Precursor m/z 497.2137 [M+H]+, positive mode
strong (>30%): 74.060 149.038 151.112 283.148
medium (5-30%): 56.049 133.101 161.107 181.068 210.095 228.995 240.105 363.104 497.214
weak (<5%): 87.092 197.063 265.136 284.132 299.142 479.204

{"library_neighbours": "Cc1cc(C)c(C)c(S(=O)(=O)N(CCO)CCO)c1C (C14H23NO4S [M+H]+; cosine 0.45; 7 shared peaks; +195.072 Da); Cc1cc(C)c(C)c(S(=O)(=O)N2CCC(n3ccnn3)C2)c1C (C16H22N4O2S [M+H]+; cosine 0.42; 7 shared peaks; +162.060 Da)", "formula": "C24H36N2O5S2", "smiles": "Cc1cc(C)c(C)c(S(=O)(=O)NCCN(CCO)S(=O)(=O)c2c(C)c(C)cc(C)c2C)c1C", "instrument": "Orbitrap ID-X", "collision_energy": "NCE 20%"}
